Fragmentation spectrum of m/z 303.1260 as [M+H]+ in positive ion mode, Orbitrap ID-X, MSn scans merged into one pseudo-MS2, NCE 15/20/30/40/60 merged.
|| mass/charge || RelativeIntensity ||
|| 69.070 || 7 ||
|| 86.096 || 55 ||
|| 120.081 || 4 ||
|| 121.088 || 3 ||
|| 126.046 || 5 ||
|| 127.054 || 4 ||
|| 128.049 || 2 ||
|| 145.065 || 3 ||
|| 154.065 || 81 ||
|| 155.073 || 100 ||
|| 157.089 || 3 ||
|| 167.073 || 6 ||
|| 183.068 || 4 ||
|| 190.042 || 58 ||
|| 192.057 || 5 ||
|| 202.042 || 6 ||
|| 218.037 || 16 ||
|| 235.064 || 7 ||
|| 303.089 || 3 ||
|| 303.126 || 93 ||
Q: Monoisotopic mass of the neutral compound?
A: 302.1186
Q: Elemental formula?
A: C17H19ClN2O
Q: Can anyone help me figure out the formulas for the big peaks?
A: 218.037 C12H9ClNO+; 190.042 C11H9ClN+; 155.073 C11H9N+; 154.065 C11H8N+; 86.096 C5H12N+
Q: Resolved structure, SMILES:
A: O=C(Cc1cccn1-c1ccc(Cl)cc1)NC1CCCC1
